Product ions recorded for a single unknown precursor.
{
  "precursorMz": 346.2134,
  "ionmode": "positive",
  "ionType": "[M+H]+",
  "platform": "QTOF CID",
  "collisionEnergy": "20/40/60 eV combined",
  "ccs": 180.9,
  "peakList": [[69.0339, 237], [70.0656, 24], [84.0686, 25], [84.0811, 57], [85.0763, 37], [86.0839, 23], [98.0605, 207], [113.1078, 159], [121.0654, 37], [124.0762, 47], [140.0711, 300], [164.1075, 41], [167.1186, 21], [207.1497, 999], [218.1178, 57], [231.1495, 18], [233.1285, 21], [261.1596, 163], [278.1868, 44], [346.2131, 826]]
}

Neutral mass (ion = [M+H]+): 346.2134 - 1.0073 = 345.2061 Da.
Searched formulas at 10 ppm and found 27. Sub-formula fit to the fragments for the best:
C12H27N9OS +0.6 ppm, 99%
C16H28FN3O4 -0.8 ppm, 88%
C19H27N3O3 +2.6 ppm, 100%
C13H28N7O2P +5.5 ppm, 98%
C12H24FN9O2 +7.0 ppm, 100%
Parsimony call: C19H27N3O3 (+2.6 ppm, RDBE 8) beats C12H24FN9O2, which covers the fragments equally but needs more heteroatom kinds.
Given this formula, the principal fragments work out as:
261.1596 C15H21N2O2+, loss of C4H7NO
207.1497 C12H19N2O+, loss of C7H9NO2
140.0711 C7H10NO2+, loss of C12H18N2O
98.0605 C5H8NO+, loss of C14H20N2O2
69.0339 C4H5O+, loss of C15H23N3O2
Compound: O=C(NCCC(=O)N1CCN(CCOc2ccccc2)CC1)C1CC1; Formula: C19H27N3O3
Some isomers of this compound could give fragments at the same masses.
